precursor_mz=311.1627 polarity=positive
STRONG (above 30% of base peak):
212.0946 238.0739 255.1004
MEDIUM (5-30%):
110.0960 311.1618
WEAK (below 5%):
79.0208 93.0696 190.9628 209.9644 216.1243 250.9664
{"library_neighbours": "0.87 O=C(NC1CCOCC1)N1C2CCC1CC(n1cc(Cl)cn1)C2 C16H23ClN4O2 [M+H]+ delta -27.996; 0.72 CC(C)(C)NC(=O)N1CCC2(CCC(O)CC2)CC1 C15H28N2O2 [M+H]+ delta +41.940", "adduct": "[M+H]+", "neutral_mass": "310.1560", "formula": "C15H23ClN4O", "precursor_ion": "C15H24ClN4O+", "neutral_losses": "C4H8 (butene) to 255.1004", "rdbe": "6", "smiles": "CC(C)(C)NC(=O)N1C2CCC1CC(n1cc(Cl)cn1)C2", "instrument": "Orbitrap ID-X", "collision_energy": "NCE 20%"}
